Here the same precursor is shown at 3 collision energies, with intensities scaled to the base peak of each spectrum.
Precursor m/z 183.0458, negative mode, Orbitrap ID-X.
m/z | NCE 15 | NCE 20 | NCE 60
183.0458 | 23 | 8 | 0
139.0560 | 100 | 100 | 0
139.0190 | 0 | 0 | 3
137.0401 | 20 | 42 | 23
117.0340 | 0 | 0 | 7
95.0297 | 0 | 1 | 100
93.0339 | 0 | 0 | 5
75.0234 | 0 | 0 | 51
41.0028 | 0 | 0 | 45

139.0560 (C8H8FO-) is most intense at low collision energy but is overtaken by 95.0297 (C6H4F-) at high collision energy.
{"adduct": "[M-H]-", "fragments": "139.0560 C8H8FO-, 137.0401 C8H6FO-, 95.0297 C6H4F-, 75.0234 C6H3-, 41.0028 C2HO-", "formula": "C9H9FO3", "smiles": "CC(O)(C(=O)O)c1cccc(F)c1"}
